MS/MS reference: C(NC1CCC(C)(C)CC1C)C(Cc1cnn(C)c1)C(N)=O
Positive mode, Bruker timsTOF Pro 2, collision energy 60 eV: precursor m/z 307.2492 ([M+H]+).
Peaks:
Tall (over 30%) at m/z 95.061 [C5H7N2+], 137.072 [C7H9N2O+].
Medium (5 to 30%) at m/z 69.070 [C5H9+], 83.061 [C4H7N2+], 83.086 [C6H11+], 123.092 [C7H11N2+].
Short (up to 5%) at m/z 166.097 [C8H12N3O+].
CCS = 169.5
